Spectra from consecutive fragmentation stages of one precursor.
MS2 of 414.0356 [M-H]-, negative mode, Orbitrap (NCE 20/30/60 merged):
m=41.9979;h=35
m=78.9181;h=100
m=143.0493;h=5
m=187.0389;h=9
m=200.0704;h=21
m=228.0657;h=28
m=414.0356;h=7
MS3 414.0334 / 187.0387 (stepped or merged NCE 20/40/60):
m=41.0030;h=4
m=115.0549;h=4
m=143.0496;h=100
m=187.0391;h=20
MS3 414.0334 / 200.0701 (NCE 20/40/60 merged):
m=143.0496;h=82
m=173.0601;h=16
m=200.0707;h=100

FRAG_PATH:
C20H17BrNO4-, minus C8H7BrO2 gives C12H10NO2-
Formula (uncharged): C20H18BrNO4
Top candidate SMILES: COc1ccc(Br)c(C(=O)NCC(O)c2ccc(-c3ccco3)cc2)c1
